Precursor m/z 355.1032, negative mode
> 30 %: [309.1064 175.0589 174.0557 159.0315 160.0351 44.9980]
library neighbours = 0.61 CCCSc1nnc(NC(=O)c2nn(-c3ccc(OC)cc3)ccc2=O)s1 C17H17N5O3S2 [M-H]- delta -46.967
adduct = [M+Cl]-
candidate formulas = C8H20F3N6O2P (+0.2 ppm), C17H18F2N2O2 (+0.5 ppm), C14H19F3N2O3 (-3.1 ppm), C12H18F6N2O (+4.6 ppm); 23 CHNOPSFCl formulas within 5 ppm
formula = C17H18F2N2O2
smiles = COC(CNC(=O)NCc1ccc(F)cc1)c1cccc(F)c1
instrument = Orbitrap ID-X
collision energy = merged NCE 15/20/60
